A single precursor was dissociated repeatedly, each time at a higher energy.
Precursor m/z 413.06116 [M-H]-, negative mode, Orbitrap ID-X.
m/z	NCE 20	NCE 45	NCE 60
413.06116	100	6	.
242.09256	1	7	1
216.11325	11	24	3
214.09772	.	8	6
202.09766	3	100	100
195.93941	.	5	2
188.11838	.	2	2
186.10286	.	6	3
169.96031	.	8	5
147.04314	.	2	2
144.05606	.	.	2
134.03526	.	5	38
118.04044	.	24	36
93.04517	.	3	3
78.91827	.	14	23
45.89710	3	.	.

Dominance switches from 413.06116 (C19H18BrN4O2-) to 202.09766 (C11H12N3O-) across the collision energy range.
Which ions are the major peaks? 216.11325 C12H14N3O-, 202.09766 C11H12N3O-, 134.03526 C6H4N3O-, 118.04044 C6H4N3-, 78.91827 Br-
Candidate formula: C19H19BrN4O2
Annotated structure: O=C(Cn1c(=O)n(C2CCCC2)c2ncccc21)Nc1ccc(Br)cc1
Which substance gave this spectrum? N-(4-BROMOPHENYL)-2-{3-CYCLOPENTYL-2-OXO-1H,2H,3H-IMIDAZO[4,5-B]PYRIDIN-1-YL}ACETAMIDE
